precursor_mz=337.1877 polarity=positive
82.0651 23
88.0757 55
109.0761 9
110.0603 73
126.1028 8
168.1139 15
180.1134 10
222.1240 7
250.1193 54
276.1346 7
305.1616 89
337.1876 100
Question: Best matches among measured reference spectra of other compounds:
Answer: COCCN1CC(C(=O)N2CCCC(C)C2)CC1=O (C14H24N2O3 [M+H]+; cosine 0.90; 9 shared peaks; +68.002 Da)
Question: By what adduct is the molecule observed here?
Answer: [M+H]+
Question: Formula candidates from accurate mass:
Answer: C13H25FN4O5 (-1.4 ppm), C16H24N4O4 (+2.0 ppm), C19H23F3N2 (-2.7 ppm), C18H31Cl2F (+5.2 ppm), C15H28O8 (+6.0 ppm); 29 CHNOPSFCl formulas within 10 ppm
Question: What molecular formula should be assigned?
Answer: C16H24N4O4
Question: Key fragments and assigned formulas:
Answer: 305.1616 C15H21N4O3+, 110.0603 C6H8NO+, 88.0757 C4H10NO+
Question: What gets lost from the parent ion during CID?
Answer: CH4O (methanol) to 305.1616
Question: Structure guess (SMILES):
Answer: COCCN1CC(C(=O)N2CCC(c3noc(C)n3)CC2)CC1=O
Question: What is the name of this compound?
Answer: 1-(2-methoxyethyl)-4-[4-(5-methyl-1,2,4-oxadiazol-3-yl)piperidine-1-carbonyl]pyrrolidin-2-one
Question: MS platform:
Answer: Bruker timsTOF Pro 2
Question: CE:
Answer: 20/40/60 eV combined
Question: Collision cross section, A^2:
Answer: 182.8
